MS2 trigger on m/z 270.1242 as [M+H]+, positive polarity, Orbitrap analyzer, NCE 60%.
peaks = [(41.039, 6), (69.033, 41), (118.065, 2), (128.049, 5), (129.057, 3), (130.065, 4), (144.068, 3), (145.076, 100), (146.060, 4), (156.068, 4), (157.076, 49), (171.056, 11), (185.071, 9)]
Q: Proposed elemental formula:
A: C15H15N3O2
Q: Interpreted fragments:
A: 157.076 C10H9N2+, 145.076 C9H9N2+, 69.033 C4H5O+
Q: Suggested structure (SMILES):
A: O=C(CNC(=O)C1CC1)Nc1cccc2ncccc12
